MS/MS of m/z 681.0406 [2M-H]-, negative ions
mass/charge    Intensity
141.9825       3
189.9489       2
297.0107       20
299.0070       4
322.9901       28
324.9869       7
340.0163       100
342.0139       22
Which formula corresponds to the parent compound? C13H12ClN3O4S. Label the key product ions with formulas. 297.0107 C12H10ClN2O3S-. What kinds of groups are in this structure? phenol; aniline nitrogen; sulfonamide; urea; benzene ring; aryl chloride. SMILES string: NC(=O)Nc1cccc(NS(=O)(=O)c2cc(Cl)ccc2O)c1. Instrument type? Bruker timsTOF Pro 2. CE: 20/40/60 eV combined. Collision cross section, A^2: 233.1.
